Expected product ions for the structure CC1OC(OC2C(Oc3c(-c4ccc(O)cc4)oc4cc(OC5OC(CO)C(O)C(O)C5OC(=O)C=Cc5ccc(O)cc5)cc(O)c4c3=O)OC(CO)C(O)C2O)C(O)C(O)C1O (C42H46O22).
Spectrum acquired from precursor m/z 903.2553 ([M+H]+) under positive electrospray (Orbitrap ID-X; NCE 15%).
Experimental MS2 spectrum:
over 30%: 309.0973
5 to 30%: 147.0440, 287.0555, 291.0867
up to 5%: 129.0546, 449.1086
